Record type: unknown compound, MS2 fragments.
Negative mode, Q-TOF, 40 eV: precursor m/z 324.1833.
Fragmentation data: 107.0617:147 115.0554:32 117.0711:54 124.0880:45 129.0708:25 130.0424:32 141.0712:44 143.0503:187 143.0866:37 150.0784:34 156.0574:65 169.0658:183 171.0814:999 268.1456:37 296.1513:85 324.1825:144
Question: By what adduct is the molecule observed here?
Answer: [M-H]-
Question: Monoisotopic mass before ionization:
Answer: 325.1903
Question: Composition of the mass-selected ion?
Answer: C18H22N5O-
Question: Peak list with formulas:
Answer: 296.1513 C16H18N5O-, 171.0814 C12H11O-, 169.0658 C12H9O-, 143.0866 C11H11-, 143.0503 C10H7O-, 141.0712 C11H9-, 124.0880 C6H10N3-, 117.0711 C9H9-
Question: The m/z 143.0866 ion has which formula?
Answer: C11H11-
Question: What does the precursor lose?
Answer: C2H4 (ethylene) to 296.1513
Question: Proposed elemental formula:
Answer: C18H23N5O
Question: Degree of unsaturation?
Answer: 10
Question: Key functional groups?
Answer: amide, benzene ring, piperidine
Question: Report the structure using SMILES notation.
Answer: O=C(N1CCCC(c2nnn[nH]2)C1)C1(Cc2ccccc2)CCC1
